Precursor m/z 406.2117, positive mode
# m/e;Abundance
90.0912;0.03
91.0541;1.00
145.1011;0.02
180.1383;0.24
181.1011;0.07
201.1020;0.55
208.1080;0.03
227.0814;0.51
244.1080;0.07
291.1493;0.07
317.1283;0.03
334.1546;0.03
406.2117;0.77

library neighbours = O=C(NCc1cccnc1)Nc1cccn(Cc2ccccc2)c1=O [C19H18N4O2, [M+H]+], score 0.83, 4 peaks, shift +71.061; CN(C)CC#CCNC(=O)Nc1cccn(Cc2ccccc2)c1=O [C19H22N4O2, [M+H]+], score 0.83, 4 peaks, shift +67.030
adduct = [M+H]+
candidate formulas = C19H36ClN3S2 (+1.2 ppm), C24H27N3O3 (-2.0 ppm), C15H34F2N3O3PS (+4.4 ppm); 39 CHNOPSFCl formulas within 5 ppm
formula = C24H27N3O3
smiles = C(=O)(Nc1ccc(=O)n(Cc2ccccc2)c1)NC(C)(C)COCc1ccccc1
instrument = Orbitrap ID-X
collision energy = NCE 20%
